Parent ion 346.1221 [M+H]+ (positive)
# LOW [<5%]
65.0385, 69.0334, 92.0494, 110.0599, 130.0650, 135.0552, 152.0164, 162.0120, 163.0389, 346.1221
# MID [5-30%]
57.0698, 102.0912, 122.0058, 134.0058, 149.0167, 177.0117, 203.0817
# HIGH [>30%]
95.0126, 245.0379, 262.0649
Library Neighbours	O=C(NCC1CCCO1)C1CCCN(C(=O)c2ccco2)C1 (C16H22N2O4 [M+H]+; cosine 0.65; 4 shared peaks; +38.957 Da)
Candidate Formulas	C17H19N3O3S (+0.3 ppm), C16H21ClFNO4 (+1.5 ppm), C12H26Cl2N3O2P (+2.5 ppm), C11H22Cl2FN5O2 (+4.0 ppm), C22H16FNO2 (-4.9 ppm); 38 CHNOPSFCl formulas within 5 ppm
Formula	C17H19N3O3S
Fragments	262.0649 C12H12N3O2S+, 245.0379 C12H9N2O2S+, 203.0817 C11H11N2O2+, 177.0117 C8H5N2OS+, 149.0167 C7H5N2S+, 134.0058 C7H4NS+, 102.0912 C5H12NO+, 95.0126 C5H3O2+
Diagnostic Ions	57.0698 = butyl cation
Smiles	O=C(Nc1cccc(NC(=S)NC(=O)CCCC)c1)c1ccco1
Instrument	Orbitrap ID-X, MSn scans merged into one pseudo-MS2
Collision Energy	merged NCE 15/20/40/60
